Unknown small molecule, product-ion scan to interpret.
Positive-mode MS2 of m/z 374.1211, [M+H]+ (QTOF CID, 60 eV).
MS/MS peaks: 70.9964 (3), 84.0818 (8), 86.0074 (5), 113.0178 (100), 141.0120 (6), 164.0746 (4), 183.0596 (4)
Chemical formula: C15H23N3O4S2
Compound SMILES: CCN(C(=O)Cc1csc(NC(=O)C(C)C)n1)C1CCS(=O)(=O)C1
